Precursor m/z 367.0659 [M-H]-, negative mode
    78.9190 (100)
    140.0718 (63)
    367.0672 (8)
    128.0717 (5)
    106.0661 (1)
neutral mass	368.0736
formula	C16H21BrN2O3
fragments	140.0718 C7H10NO2-; 128.0717 C6H10NO2-; 78.9190 Br-
diagnostic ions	78.9190 = bromide
smiles	c1cccc(Br)c1CN(C)C(=O)CN1CCCC(C(=O)O)C1
name	1-({[(2-bromophenyl)methyl](methyl)carbamoyl}methyl)piperidine-3-carboxylic acid
instrument	Bruker timsTOF Pro 2
collision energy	40 eV
ccs	177.1
